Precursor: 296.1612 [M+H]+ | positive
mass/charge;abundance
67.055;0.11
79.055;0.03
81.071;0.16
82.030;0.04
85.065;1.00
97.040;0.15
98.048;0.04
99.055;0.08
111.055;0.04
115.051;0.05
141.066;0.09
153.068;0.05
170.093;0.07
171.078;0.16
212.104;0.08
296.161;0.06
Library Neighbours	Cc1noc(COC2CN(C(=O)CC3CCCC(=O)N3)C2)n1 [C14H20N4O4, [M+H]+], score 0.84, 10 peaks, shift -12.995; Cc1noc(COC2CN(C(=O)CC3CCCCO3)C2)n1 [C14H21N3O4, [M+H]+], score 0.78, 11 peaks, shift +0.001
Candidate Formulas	C14H21N3O4 (+2.4 ppm), C8H22N7O3P (+5.9 ppm), C13H24F2NO2P (+9.0 ppm); 20 CHNOPSFCl formulas within 10 ppm
Formula	C14H21N3O4
Fragments	97.040 C4H5N2O+, 85.065 C5H9O+, 81.071 C6H9+
Smiles	Cc1nnc(COC2CN(C(=O)CC3CCCCO3)C2)o1
Instrument	Bruker timsTOF Pro 2
Collision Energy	40 eV
Ccs	169.9
